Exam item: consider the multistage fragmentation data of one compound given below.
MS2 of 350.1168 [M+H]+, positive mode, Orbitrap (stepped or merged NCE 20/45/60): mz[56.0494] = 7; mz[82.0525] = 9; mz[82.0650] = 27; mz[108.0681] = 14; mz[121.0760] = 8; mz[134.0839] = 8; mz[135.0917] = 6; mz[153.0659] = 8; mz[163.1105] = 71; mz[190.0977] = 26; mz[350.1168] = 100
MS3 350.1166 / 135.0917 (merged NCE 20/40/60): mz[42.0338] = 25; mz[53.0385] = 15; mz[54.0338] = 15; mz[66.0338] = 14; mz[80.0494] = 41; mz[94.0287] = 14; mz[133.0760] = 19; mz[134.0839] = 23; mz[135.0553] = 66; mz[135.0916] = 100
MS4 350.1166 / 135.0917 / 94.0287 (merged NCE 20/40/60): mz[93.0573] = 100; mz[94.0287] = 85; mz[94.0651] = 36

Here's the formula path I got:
C16H20N3O4S+, minus C8H9NO4S gives C8H11N2+
State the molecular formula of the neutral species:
C16H19N3O4S
Top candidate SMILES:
Cc1[nH]c(C2CCN(S(=O)(=O)c3ccccc3)CC2)nc1C(=O)O
